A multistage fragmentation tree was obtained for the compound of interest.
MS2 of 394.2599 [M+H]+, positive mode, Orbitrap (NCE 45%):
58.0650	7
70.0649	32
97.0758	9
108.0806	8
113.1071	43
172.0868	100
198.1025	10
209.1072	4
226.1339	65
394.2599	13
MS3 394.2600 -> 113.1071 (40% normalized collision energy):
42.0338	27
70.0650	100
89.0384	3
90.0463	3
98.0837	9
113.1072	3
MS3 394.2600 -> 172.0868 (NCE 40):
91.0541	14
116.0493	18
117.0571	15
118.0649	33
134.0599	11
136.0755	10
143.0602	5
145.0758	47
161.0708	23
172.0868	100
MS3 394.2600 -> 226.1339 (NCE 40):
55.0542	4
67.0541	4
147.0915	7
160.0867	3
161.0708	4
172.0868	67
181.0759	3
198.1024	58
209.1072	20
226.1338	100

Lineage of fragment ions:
C23H32N5O+ -(C17H19N3O)-> C6H13N2+
C23H32N5O+ -(C13H22N2O)-> C10H10N3+
C23H32N5O+ -(C9H16N2O)-> C14H16N3+
Neutral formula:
C23H31N5O
Connectivity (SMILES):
CN1CCN(CC#CCOC2CCN(c3nc4c(cc3C#N)CCC4)CC2)CC1
